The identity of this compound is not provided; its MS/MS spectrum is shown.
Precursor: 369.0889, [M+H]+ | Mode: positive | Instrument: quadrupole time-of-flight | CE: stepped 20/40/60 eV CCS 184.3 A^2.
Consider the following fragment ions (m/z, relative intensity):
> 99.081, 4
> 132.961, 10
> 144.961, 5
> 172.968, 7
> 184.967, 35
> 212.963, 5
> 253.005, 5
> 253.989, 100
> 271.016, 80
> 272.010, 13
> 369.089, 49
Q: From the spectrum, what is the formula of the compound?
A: C16H18Cl2N4O2
Q: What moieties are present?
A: amide, benzene ring, aryl chloride
Q: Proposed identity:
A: 1-(2,6-dichlorophenyl)-N-(3-ethyloxolan-3-yl)-5-methyl-1H-1,2,4-triazole-3-carboxamide
Q: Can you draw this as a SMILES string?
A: CCC1(NC(=O)c2nc(C)n(-c3c(Cl)cccc3Cl)n2)CCOC1
